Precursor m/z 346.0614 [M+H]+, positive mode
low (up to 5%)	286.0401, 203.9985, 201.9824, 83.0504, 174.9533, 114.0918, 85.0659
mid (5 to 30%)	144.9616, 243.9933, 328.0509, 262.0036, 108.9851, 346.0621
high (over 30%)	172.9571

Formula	C15H17Cl2NO4
Precursor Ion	C15H18Cl2NO4+
Fragments	328.0509 C15H16Cl2NO3+, 262.0036 C10H10Cl2NO3+, 243.9933 C10H8Cl2NO2+, 172.9571 C7H3Cl2O+, 144.9616 C6H3Cl2+
Neutral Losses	H2O (water) to 328.0509
Smiles	O=C(O)CCN(C(=O)c1cccc(Cl)c1Cl)C1CCOCC1
Instrument	Bruker timsTOF Pro 2
Collision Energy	stepped 20/40/60 eV
Ccs	171.6
